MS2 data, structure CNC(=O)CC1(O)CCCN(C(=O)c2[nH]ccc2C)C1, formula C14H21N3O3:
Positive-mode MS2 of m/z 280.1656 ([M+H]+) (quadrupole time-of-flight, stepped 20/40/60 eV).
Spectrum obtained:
82.065,8 | 96.081,79 | 108.045,9 | 124.076,7 | 155.119,40 | 173.129,100
CCS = 161.2
